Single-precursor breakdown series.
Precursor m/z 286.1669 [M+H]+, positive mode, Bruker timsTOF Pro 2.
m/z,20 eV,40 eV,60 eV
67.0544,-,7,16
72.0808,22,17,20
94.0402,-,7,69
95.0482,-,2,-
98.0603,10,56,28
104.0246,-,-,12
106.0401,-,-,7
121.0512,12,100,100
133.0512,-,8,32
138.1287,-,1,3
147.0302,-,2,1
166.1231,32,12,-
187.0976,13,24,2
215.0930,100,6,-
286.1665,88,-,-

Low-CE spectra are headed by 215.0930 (C11H11N4O+); high-CE spectra are headed by 121.0512 (C5H5N4+).
FORMULA	C15H19N5O
SMILES	N#Cc1ccnc(NC2CCC(C(=O)N3CCCC3)C2)n1
NAME	2-{[(1S,3R)-3-(pyrrolidine-1-carbonyl)cyclopentyl]amino}pyrimidine-4-carbonitrile
